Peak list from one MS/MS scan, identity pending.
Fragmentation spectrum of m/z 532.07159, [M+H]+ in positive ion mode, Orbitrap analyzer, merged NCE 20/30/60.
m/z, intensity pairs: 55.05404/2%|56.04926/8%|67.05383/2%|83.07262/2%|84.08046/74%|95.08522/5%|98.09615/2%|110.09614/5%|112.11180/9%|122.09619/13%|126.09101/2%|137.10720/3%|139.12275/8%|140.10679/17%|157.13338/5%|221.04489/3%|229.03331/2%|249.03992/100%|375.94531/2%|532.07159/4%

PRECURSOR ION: C21H22F3IN3O2+
FRAGMENTS: 249.03992 C13H6F3NO+, 140.10679 C8H14NO+, 122.09619 C8H12N+, 112.11180 C7H14N+, 84.08046 C5H10N+
FORMULA: C21H21F3IN3O2
GROUPS: amide; alcohol; secondary amine; aniline nitrogen; benzene ring; piperidine; aryl fluoride
SMILES: O=C(c1ccc(F)c(F)c1Nc1ccc(I)cc1F)N1CC(O)(C2CCCCN2)C1
NAME: Cobimetinib
